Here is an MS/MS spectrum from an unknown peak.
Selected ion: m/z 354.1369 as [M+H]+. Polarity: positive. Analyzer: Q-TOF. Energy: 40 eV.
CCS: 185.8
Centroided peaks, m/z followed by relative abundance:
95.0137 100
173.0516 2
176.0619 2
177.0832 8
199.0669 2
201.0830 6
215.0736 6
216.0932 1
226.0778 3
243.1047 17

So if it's [M+H]+, the molecule itself is 354.1369 - 1.0073 = 353.1296 Da.
Elemental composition C18H16FN5O2 (+2.3 ppm, RDBE 13), picked from 72 formulas within 10 ppm.
Fragment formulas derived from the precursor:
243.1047 C13H12FN4+, loss of C5H5NO2
215.0736 C11H8FN4+, loss of C7H9NO2
201.0830 C12H10FN2+, loss of C6H7N3O2
95.0137 C5H3O2+, loss of C13H14FN5
Give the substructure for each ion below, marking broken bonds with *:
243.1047 *CCCc1nn(-c2ccc(F)cc2)c(N)c1C#N
215.0736 *Cc1nn(-c2ccc(F)cc2)c(N)c1C#N
95.0137 *C(=O)c1ccoc1
What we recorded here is N-{3-[5-amino-4-cyano-1-(4-fluorophenyl)-1H-pyrazol-3-yl]propyl}furan-3-carboxamide, with formula C18H16FN5O2 and SMILES c1cc(-n2nc(CCCNC(=O)c3ccoc3)c(C#N)c2N)ccc1F.
